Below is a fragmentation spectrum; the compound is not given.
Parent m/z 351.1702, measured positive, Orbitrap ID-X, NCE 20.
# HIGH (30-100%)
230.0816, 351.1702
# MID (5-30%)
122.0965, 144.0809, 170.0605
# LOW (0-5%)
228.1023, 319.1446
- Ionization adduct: [M+H-H2O]+
- Molecular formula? C21H24N2O4
- Compound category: Organoheterocyclic compounds > Indolizidines
- What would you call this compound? Uncarine A
- Predicted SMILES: COC(=O)C1=COC(C)C2CN3CCC4(C(=O)Nc5ccccc54)C3CC12
- Where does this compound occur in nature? Uncaria tomentosa, Mitragyna speciosa, Mitragyna parvifolia, Uncaria macrophylla and 26 more
